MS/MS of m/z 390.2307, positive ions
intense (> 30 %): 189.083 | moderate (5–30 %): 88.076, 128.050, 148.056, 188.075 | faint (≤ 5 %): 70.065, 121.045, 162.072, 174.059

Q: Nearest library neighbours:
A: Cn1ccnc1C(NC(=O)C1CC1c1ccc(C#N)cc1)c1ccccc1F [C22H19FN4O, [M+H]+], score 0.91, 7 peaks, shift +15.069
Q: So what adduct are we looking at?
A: [M+H]+
Q: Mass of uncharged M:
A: 389.2227
Q: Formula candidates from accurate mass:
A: C20H28FN5O2 (+1.9 ppm), C17H32FN5O2S (-6.8 ppm), C17H29F6N3 (-8.1 ppm); 45 CHNOPSFCl formulas within 10 ppm
Q: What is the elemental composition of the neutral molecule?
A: C20H28FN5O2
Q: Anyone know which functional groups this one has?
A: tertiary amine; urea; benzene ring; morpholine; imidazole; aryl fluoride
Q: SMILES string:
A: Cn1ccnc1C(NC(=O)NCC(C)(C)N1CCOCC1)c1ccccc1F
Q: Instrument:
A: Bruker timsTOF Pro 2
Q: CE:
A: 60 eV
Q: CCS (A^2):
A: 190.0
